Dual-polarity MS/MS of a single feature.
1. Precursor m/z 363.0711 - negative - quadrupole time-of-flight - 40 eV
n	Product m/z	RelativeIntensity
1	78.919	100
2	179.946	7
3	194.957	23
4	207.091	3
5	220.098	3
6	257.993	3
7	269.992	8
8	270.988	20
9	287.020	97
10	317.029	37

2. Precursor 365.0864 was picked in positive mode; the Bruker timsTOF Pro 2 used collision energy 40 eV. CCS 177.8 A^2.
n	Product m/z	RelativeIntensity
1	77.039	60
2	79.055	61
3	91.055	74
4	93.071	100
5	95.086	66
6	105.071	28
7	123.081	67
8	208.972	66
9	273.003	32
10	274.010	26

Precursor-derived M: 364.0784 from 363.0711 as [M-H]-, 364.0791 from 365.0864 as [M+H]+.
FORMULA	C17H21BrN2O2
FRAGMENTS	from the [M+H]+ precursor, 208.972 C8H6BrN2+; 123.081 C8H11O+; 95.086 C7H11+; 93.071 C7H9+; 91.055 C7H7+
SMILES	C1(Nc2ccc(Br)cc2C#N)CC(OCC)C12CCOCC2
